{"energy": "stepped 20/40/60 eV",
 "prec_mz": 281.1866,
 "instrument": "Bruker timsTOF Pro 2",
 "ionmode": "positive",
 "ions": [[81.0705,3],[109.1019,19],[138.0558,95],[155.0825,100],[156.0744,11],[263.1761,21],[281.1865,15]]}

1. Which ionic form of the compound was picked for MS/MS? [M+H]+
2. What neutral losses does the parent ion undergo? H2O (water) to 263.1761
3. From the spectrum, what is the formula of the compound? C15H24N2O3
4. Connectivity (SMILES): CC(C)c1cc(C(=O)NC2CCCCCC2CO)no1
